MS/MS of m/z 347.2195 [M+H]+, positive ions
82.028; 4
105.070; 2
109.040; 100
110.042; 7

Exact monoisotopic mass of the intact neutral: 346.2117. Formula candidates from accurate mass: C17H26N6O2 (+1.4 ppm), C15H31N4O3P (-3.3 ppm), C12H26F4N6O (+5.2 ppm); 28 CHNOPSFCl formulas within 10 ppm. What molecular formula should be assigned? C17H26N6O2. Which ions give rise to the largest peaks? 109.040 C5H5N2O+, 82.028 C4H4NO+. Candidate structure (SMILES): CCC(CC)n1ncc(C(=O)N2CCCC(c3nc(=O)[nH][nH]3)C2)c1C. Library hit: 5-{1-[5-methyl-1-(pentan-3-yl)-1H-pyrazole-4-carbonyl]piperidin-3-yl}-2,3-dihydro-1H-1,2,4-triazol-3-one. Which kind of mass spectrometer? Bruker timsTOF Pro 2. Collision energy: 60 eV. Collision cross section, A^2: 187.8.
